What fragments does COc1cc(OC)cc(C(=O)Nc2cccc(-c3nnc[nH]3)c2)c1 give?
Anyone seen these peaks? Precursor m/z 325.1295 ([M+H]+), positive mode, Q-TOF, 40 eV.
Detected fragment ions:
(77.0392,0.09) [C6H5+] (92.0262,0.02) (94.0422,0.03) (107.0136,0.03) (107.0498,0.15) [C7H7O+] (109.0660,0.06) [C7H9O+] (122.0369,0.41) (124.0525,0.08) (137.0604,0.84) [C8H9O2+] (139.0762,0.07) [C8H11O2+] (144.0562,0.08) [C8H6N3+] (151.0397,0.05) [C8H7O3+] (159.0676,0.07) [C8H7N4+] (165.0554,1.00) [C9H9O3+] (187.0623,0.13) [C9H7N4O+] (325.1296,0.02) [C17H17N4O3+]
CCS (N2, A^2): 188.8
